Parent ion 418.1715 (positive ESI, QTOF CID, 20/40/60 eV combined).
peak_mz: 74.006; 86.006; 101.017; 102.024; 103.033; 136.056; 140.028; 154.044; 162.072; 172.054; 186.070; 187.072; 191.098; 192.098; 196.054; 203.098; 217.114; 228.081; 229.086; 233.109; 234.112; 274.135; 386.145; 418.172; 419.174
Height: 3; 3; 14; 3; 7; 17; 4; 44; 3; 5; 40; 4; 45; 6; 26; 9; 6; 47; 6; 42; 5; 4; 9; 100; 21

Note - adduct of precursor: [M+H]+
Best-fit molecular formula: C20H24FN5O2S
Give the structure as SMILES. COCCc1nsc(N2CCOCC2c2c(C)nn(-c3ccccc3F)c2C)n1
